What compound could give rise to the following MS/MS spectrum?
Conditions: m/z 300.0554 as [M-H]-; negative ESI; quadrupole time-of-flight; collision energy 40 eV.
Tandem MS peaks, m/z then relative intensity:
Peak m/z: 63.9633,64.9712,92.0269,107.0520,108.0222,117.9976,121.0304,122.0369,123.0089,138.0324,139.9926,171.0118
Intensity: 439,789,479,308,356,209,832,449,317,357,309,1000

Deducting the [M-H]- adduct from the precursor gives 300.0554 + 1.0073 = 301.0627 Da.
Of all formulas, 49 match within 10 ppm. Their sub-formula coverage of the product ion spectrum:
C12H15NO6S +2.2 ppm, 100%
C10H12FN5O3S -6.0 ppm, 100%
C11H16N3O3PS -7.7 ppm, 100%
Candidate C12H15NO6S preferred (+2.2 ppm, RDBE 6); candidates such as C10H12FN5O3S achieve the same coverage only with more heteroatom kinds.
Here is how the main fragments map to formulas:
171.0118 C7H7O3S-, loss of C5H7NO3
122.0369 C7H6O2-, loss of C5H8NO4S
121.0304 C7H5O2-, loss of C5H9NO4S
92.0269 C6H4O-, loss of C6H10NO5S
64.9712 HO2S-, loss of C12H13NO4
All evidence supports C12H15NO6S with the connectivity COc1ccc(S(=O)(=O)N2CC(C(=O)O)C2)c(OC)c1.
